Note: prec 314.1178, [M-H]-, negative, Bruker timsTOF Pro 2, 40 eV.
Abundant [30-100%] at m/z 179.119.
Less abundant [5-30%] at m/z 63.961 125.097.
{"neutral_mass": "315.1253", "fragments": "125.097 C8H13O-, 63.961 O2S-", "formula": "C13H21N3O4S", "smiles": "Cc1onc(N)c1S(=O)(=O)NCC1CCOC2(CCC2)C1"}
